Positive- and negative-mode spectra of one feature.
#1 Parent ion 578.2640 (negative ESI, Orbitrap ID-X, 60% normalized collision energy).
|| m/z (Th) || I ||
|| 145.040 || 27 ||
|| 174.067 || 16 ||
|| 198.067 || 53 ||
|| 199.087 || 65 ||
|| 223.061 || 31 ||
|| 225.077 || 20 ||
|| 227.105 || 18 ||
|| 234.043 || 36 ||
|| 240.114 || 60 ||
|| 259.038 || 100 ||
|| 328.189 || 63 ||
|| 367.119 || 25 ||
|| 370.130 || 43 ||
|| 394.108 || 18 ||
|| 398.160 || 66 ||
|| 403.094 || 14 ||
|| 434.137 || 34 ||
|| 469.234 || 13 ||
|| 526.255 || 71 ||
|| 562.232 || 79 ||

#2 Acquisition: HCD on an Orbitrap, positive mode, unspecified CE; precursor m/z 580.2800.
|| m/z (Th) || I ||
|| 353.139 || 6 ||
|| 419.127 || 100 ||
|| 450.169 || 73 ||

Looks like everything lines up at 579.2713 from 578.2640 as [M-H]-; 579.2727 from 580.2800 as [M+H]+ neutral.
Question: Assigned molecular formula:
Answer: C30H38ClN7O3
Question: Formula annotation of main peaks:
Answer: from the [M-H]- precursor, 562.232 C29H33ClN7O3-, 526.255 C29H32N7O3-, 398.160 C23H20N5O2-, 240.114 C14H14N3O-, 198.067 C11H8N3O-
Question: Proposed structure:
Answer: CNC(=O)c1ccccc1Nc1nc(Nc2ccc3c(c2OC)CCCC(N2CCN(CCO)CC2)C3)ncc1Cl
